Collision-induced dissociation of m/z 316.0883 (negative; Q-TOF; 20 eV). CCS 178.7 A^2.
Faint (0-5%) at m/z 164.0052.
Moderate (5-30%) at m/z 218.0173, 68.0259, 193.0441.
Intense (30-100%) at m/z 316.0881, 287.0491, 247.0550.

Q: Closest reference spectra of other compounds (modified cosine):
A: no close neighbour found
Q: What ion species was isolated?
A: [M-H]-
Q: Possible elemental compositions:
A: C9H18F3N5S2 (0.0 ppm), C9H10F3N9O (-1.5 ppm), C14H15N5O2S (+2.9 ppm), C11H21F2NO3S2 (+7.8 ppm), C8H20ClN5O4S (+9.9 ppm); 58 CHNOPSFCl formulas within 10 ppm
Q: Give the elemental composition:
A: C14H15N5O2S
Q: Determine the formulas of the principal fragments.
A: 287.0491 C12H9N5O2S-, 247.0550 C12H11N2O2S-, 68.0259 C2H2N3-
Q: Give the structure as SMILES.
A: CCOc1ccc2nc(NC(=O)CCn3cncn3)sc2c1
